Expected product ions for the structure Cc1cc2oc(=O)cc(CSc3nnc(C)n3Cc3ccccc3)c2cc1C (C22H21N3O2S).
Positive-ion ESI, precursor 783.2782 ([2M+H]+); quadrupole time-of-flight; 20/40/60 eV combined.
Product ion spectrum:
strong (>30%): 392.1431 [C22H22N3O2S+]
medium (5-30%): 91.0545 [C7H7+]
weak (<5%): 314.0958 [C16H16N3O2S+]
Ion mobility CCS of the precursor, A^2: 276.5
